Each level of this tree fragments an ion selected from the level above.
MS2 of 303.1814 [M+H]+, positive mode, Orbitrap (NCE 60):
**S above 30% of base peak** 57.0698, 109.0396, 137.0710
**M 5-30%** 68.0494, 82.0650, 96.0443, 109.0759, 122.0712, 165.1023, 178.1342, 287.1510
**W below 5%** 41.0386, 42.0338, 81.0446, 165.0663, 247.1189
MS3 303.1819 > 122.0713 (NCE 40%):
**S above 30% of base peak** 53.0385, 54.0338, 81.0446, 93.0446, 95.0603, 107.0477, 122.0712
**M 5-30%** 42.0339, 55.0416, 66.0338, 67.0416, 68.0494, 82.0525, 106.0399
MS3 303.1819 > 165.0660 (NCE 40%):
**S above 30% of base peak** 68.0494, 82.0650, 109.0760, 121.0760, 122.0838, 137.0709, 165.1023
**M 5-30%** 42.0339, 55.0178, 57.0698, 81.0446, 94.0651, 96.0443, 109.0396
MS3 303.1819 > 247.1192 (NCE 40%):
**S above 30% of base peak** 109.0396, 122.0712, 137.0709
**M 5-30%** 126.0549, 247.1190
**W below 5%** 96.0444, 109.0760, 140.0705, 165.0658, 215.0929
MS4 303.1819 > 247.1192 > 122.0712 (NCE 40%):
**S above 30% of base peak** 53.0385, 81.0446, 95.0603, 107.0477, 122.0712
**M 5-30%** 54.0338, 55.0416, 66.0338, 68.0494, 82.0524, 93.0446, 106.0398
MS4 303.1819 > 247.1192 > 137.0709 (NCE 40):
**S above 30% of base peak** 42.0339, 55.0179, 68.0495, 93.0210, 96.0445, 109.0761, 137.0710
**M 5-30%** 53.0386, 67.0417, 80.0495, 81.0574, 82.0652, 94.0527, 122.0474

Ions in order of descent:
C16H23N4O2+ -(C10H15NO2)-> C6H8N3+
C16H23N4O2+ -(C8H14N2)-> C8H9N2O2+
C16H23N4O2+ -(C4H8)-> C12H15N4O2+ -(C6H7NO2)-> C6H8N3+
C16H23N4O2+ -(C4H8)-> C12H15N4O2+ -(C5H6N2O)-> C7H9N2O+
Empirical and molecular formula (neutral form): C16H22N4O2. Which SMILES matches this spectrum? COc1ccc(N(C)C(=O)c2cc(C(C)(C)C)nn2C)cn1.
